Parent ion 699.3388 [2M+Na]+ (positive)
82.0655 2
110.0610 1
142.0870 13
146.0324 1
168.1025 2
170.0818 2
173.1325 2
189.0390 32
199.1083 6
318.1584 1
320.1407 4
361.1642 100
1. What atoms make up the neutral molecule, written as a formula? C19H22N4O2
2. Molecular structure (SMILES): CC(C)c1ccc2c(c1)C(NC(=O)c1nccnc1C(N)=O)CCC2
3. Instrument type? Bruker timsTOF Pro 2
4. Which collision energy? 60 eV
5. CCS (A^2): 259.9
